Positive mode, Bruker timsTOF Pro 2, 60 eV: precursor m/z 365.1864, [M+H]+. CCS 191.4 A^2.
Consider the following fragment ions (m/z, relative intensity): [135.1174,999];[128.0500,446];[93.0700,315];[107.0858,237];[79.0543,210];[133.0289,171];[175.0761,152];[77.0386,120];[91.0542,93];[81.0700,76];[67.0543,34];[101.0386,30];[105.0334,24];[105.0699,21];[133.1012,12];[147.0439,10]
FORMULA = C22H24N2O3
GROUPS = ester; amide; benzene ring; pyridine
SMILES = O=C(COC(=O)c1ccc2ccccc2n1)NC12CC3CC(CC(C3)C1)C2
